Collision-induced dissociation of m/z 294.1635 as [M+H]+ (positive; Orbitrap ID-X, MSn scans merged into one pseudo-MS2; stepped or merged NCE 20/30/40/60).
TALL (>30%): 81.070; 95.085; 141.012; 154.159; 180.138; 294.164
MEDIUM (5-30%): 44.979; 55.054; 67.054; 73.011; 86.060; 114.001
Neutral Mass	293.1562
Formula	C15H23N3OS
Fragments	180.138 C11H18NO+, 154.159 C10H20N+, 141.012 C5H5N2OS+, 95.085 C7H11+, 86.060 C4H8NO+, 81.070 C6H9+, 67.054 C5H7+, 55.054 C4H7+
Smiles	Cc1csc(NC(=O)N2CCCC3(CCCCC3)C2)n1
